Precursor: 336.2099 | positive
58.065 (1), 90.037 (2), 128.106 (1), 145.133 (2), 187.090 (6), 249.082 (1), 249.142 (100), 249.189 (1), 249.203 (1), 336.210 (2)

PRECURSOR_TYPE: [M+H]+
Which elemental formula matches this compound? C18H29N3OS
Determine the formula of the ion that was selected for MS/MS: C18H30N3OS+
Ring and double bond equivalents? 6
Deduced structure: CCCCc1ccc(NC(=S)NCCCN2CCOCC2)cc1
Which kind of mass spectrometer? Orbitrap ID-X
CE: 30% (normalized)
